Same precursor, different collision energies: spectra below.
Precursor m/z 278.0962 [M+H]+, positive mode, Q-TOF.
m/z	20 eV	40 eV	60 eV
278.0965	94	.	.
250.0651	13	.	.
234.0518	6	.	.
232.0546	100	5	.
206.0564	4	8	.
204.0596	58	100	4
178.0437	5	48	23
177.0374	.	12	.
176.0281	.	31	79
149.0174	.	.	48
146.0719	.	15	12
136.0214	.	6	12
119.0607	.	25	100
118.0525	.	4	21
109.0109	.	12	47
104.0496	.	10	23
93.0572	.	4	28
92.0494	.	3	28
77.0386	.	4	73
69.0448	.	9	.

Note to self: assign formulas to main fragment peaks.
250.0651 C11H12N3O2S+, 232.0546 C11H10N3OS+, 204.0596 C10H10N3S+, 178.0437 C8H8N3S+, 176.0281 C8H6N3S+, 146.0719 C8H8N3+, 77.0386 C6H5+
Deduce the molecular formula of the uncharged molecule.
C13H15N3O2S
Assigned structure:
CCOC(=O)C(C)Sc1ncn(-c2ccccc2)n1
